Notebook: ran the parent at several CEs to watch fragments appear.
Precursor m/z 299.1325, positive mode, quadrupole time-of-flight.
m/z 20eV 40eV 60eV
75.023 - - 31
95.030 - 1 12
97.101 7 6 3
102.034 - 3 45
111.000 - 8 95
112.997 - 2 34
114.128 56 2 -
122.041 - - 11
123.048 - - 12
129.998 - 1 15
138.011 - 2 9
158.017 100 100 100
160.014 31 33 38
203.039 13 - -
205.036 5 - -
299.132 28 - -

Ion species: [M+H]+. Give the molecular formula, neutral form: C15H20ClFN2O. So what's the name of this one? 2-[(4-chloro-2-fluorophenyl)amino]-N-(4-methylcyclohexyl)acetamide. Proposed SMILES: CC1CCC(NC(=O)CNc2ccc(Cl)cc2F)CC1.
